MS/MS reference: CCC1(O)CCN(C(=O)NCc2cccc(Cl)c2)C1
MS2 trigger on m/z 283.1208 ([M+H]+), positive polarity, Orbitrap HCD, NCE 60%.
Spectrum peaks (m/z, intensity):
41.0384 5 C3H5+
55.0540 5 C4H7+
56.0492 14 C3H6N+
68.0491 7 C4H6N+
69.0570 25 C4H7N+
69.0695 32 C5H9+
70.0648 10 C4H8N+
81.0695 6 C6H9+
82.0647 4 C5H8N+
96.0803 4 C6H10N+
98.0960 100 C6H12N+
125.0148 22 C7H6Cl+
